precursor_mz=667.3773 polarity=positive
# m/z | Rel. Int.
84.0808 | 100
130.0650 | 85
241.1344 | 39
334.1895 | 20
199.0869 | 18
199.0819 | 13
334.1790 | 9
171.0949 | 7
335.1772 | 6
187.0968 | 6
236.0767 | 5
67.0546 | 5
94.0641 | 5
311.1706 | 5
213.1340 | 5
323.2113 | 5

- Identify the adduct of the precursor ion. [2M+H]+
- So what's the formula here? C21H23N3O
- Give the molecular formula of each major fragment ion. 171.0949 C11H11N2+; 84.0808 C5H10N+; 67.0546 C5H7+
- Annotated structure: O=C(Cc1c[nH]c2ccccc12)N1CCC(Nc2ccccc2)CC1
- Instrument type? Bruker timsTOF Pro 2
- CE: 60 eV
